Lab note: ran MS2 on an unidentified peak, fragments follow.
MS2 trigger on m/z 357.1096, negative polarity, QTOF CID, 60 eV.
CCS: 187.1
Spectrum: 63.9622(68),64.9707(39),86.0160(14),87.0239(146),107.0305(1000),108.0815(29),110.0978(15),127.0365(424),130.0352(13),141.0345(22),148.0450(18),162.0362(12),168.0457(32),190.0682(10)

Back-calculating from [M-H]-, 357.1096 + 1.0073 yields a neutral mass of 358.1169 Da.
Neutral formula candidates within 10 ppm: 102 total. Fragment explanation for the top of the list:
C17H24FO3PS +0.3 ppm, 96%
C16H18ClF3N4 -0.9 ppm, 94%
C14H14F4N6O +1.0 ppm, 94%
C16H20F2N2O3S +1.7 ppm, 100%
Unlike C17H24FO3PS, C16H20F2N2O3S can explain m/z 168.0457, namely as C11H6NO-.
Fragment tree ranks C16H20F2N2O3S first (+1.7 ppm, RDBE 7).
Fragment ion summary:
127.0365 C7H5F2-, loss of C9H14N2O3S
107.0305 C7H4F-, loss of C9H15FN2O3S
87.0239 C7H3-, loss of C9H16F2N2O3S
64.9707 HO2S-, loss of C16H18F2N2O
63.9622 O2S-, loss of C16H19F2N2O
Best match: O=C(c1ccc(C(F)F)cc1)N1CC(S(=O)(=O)NC2CCCC2)C1 [C16H20F2N2O3S]
